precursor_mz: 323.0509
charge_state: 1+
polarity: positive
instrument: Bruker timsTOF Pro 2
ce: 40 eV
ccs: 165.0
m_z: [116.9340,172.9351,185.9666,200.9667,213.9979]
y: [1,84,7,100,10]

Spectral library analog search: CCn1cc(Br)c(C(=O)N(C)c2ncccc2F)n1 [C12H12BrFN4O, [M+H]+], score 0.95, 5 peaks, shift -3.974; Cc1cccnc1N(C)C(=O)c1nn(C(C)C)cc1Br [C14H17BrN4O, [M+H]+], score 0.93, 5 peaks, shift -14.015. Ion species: [M+H]+. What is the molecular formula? C13H15BrN4O. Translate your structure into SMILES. CCn1cc(Br)c(C(=O)N(C)c2cccc(C)n2)n1.
